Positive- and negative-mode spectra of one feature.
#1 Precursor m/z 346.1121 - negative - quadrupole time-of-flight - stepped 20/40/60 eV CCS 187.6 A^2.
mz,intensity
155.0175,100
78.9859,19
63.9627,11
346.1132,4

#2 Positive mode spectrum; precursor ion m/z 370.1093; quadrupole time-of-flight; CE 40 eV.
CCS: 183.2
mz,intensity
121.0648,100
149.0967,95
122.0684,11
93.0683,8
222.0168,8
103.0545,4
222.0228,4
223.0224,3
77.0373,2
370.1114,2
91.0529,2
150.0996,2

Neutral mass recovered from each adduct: 347.1194 from 346.1121 as [M-H]-; 347.1201 from 370.1093 as [M+Na]+.
Write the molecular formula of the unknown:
C18H21NO4S
What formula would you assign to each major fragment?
from the [M+Na]+ precursor, 149.0967 C10H13O+; 121.0648 C8H9O+; 103.0545 C8H7+
Best-matching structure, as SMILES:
CCOc1ccc(C(C)NC(=O)c2ccccc2S(C)(=O)=O)cc1
Compound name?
N-[1-(4-ethoxyphenyl)ethyl]-2-methanesulfonylbenzamide
